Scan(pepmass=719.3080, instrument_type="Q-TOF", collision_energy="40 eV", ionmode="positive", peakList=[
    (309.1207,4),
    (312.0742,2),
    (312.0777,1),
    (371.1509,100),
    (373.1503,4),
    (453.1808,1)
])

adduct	[2M+Na]+
neutral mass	348.1598
formula	C17H21FN4O3
smiles	CCN(CC(=O)NC(C)C)C(=O)c1nn(-c2ccccc2F)cc1O
